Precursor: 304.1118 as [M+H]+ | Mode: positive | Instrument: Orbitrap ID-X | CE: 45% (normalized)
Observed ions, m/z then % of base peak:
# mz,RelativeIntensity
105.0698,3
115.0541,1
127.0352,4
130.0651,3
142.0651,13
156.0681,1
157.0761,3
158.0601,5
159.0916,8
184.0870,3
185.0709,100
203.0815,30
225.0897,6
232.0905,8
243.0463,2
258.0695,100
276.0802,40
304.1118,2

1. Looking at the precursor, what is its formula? C15H18N3O2S+
2. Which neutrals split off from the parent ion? C2H4 (ethylene) to 276.0802, C2H6O (ethanol) to 258.0695
3. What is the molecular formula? C15H17N3O2S
4. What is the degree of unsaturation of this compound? 9
5. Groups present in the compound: ester; aniline nitrogen; thioether; benzene ring; pyrimidine
6. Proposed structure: CCOC(=O)c1cnc(SC)nc1Nc1ccccc1C
